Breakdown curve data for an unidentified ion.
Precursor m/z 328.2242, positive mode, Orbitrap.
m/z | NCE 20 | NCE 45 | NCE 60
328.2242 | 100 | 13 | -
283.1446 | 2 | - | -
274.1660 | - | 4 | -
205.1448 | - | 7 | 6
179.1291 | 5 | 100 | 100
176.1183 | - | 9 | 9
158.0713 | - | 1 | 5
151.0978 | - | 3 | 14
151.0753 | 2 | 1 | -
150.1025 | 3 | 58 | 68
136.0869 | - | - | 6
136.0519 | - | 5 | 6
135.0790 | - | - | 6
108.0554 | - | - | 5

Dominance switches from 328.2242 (C17H26N7+) to 179.1291 (C9H15N4+) across the collision energy range.
1. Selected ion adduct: [M+H]+
2. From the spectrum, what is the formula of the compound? C17H25N7
3. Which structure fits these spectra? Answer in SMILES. CCNc1cc(C)nc(N2CCN(c3ncc(CC)cn3)CC2)n1
